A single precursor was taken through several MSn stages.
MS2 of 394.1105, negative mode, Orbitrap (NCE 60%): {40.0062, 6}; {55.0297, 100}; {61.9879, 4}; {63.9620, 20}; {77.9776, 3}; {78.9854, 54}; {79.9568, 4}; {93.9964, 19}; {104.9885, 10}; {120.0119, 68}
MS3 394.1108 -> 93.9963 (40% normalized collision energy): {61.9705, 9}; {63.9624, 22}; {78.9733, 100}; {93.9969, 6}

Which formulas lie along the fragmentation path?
C17H21ClN5O2S- -(C16H17ClN4)-> CH4NO2S-
ADDUCT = [M-H]-
FORMULA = C17H22ClN5O2S
SMILES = CC(NS(C)(=O)=O)c1nnc(N2CC=C(c3cccc(Cl)c3)CC2)n1C
